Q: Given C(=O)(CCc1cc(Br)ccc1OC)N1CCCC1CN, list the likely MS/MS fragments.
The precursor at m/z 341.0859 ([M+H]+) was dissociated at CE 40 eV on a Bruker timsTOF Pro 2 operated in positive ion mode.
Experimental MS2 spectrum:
**large, > 30 %** 84.0819, 198.9759
**medium, 5–30 %** 101.1089, 134.0729, 168.9657, 170.9812, 212.9909, 324.0598
**small, ≤ 5 %** 92.0628, 104.0638, 197.9693, 309.0351, 341.0853
